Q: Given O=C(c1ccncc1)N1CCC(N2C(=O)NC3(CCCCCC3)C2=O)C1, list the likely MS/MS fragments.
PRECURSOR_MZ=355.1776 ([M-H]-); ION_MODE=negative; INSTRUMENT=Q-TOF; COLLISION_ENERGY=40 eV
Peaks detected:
mass=355.179, height=100 (C19H23N4O3-) / mass=313.180, height=7 (C18H23N3O2-) / mass=312.171, height=79 (C18H22N3O2-) / mass=181.101, height=12 / mass=181.098, height=20 (C9H13N2O2-) / mass=173.070, height=3 / mass=138.092, height=48 (C8H12NO-) / mass=121.041, height=9 (C6H5N2O-) / mass=78.034, height=4 (C5H4N-)
Collision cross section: 191.5
